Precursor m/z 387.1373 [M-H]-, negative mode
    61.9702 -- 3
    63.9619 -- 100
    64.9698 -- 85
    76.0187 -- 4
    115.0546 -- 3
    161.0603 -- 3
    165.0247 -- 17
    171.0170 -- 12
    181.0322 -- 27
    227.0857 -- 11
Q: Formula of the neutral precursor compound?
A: C20H24N2O4S
Q: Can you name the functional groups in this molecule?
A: carboxylic acid; tertiary amine; sulfonamide; benzene ring
Q: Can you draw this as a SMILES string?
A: CN(C)C(CNS(=O)(=O)c1cc(C(=O)O)cc2c1CCC2)c1ccccc1
Q: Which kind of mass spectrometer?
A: Orbitrap ID-X
Q: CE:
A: 60% (normalized)
